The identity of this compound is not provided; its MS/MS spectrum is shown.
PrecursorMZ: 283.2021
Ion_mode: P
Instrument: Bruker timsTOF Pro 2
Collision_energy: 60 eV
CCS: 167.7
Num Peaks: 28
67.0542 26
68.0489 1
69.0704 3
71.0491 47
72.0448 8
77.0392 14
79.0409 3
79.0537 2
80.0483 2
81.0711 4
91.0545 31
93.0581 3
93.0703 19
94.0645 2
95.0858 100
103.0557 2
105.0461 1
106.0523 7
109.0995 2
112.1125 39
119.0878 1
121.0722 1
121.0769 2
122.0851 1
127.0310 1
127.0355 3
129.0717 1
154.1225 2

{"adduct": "[M+H]+", "formula": "C15H26N2O3", "smiles": "NC(=O)CC(NC(=O)CC1CCCO1)C1CCCCC1", "name": "3-cyclohexyl-3-[2-(oxolan-2-yl)acetamido]propanamide"}
